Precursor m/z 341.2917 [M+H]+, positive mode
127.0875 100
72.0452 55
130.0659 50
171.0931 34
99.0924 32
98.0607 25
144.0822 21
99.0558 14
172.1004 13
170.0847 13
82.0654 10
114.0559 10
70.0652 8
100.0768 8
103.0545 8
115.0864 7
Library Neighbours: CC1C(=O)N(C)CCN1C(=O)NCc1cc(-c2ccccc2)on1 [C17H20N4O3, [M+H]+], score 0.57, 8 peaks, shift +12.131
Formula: C18H36N4O2
Fragments: 127.0875 C6H11N2O+, 99.0924 C5H11N2+, 72.0452 C3H6NO+
Rdbe: 3
Groups: tertiary amine, urea, piperazine, morpholine
Smiles: C(C)(C)N(CC)C(=O)N1CCN(CC2CN(C(C)C)CCO2)CC1
Instrument: Bruker timsTOF Pro 2
Collision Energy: 60 eV
Ccs: 183.4
